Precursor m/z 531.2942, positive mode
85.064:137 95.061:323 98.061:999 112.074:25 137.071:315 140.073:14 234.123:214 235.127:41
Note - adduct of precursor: [2M+H]+. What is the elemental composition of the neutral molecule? C13H19N3O3. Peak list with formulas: 137.071 C7H9N2O+; 98.061 C5H8NO+; 95.061 C5H7N2+. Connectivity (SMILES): COC1(c2noc(CC3CCCC(=O)N3)n2)CCC1. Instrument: Bruker timsTOF Pro 2. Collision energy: 60 eV. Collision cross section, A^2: 216.4.
